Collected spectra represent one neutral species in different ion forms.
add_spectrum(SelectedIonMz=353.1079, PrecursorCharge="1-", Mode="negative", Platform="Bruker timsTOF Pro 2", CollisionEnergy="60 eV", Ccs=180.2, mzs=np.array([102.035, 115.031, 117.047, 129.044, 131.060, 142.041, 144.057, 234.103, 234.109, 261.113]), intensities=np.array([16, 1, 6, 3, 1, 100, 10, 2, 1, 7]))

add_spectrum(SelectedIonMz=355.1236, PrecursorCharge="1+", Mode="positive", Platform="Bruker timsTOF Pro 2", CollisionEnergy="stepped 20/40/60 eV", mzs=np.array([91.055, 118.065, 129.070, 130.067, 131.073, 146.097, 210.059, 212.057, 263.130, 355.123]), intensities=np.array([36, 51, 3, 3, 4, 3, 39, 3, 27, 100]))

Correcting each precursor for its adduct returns 354.1152 from 353.1079 as [M-H]-; 354.1163 from 355.1236 as [M+H]+.
1. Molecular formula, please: C18H18N4O2S
2. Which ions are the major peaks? from the [M-H]- precursor, 261.113 C16H13N4-; 144.057 C8H6N3-; 142.041 C8H4N3-; 117.047 C7H5N2-; 102.035 C7H4N-
3. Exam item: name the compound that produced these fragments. 2-(3-{[(quinazolin-4-yl)amino]methyl}phenyl)-1lambda6,2-thiazolidine-1,1-dione
4. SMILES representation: c12ccccc1c(NCc1cccc(N3CCCS3(=O)=O)c1)ncn2
